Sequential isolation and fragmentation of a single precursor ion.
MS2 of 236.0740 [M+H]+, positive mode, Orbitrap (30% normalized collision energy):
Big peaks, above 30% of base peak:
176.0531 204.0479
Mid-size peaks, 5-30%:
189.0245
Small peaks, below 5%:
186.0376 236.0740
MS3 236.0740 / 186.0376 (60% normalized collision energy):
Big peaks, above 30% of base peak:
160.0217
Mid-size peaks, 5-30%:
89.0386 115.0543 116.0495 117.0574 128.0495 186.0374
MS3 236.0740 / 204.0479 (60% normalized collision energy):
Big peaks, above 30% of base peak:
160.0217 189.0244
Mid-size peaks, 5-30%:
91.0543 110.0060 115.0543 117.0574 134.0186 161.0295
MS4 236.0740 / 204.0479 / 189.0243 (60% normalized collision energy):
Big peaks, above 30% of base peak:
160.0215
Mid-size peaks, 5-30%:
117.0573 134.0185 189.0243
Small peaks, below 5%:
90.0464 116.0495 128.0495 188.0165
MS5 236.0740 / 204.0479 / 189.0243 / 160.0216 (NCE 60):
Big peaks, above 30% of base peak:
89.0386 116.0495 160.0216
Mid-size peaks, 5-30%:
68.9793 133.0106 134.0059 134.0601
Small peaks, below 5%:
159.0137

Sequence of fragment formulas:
C12H14NO2S+, minus CH6O2 gives C11H8NS+
C12H14NO2S+, minus CH4O gives C11H10NOS+, minus CH3 gives C10H7NOS+, minus CHO gives C9H6NS+
Question: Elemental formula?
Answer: C12H13NO2S
Question: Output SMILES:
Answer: COC(=O)c1sccc1-n1c(C)ccc1C
